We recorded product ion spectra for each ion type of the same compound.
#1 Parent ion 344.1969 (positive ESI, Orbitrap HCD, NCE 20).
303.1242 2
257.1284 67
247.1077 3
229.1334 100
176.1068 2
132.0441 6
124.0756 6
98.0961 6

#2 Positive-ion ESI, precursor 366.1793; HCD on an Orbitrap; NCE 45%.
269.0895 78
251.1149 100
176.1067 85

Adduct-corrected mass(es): 343.1896 from 344.1969 as [M+H]+, 343.1901 from 366.1793 as [M+Na]+.
{"formula": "C19H25N3O3", "fragments": "from the [M+H]+ precursor, 257.1284 C15H17N2O2+; 229.1334 C14H17N2O+; 132.0441 C8H6NO+; 124.0756 C7H10NO+; 98.0961 C6H12N+", "smiles": "O=C(C(NC(=O)N1CCCC2CC21)c1ccccc1)N1CCOCC1"}
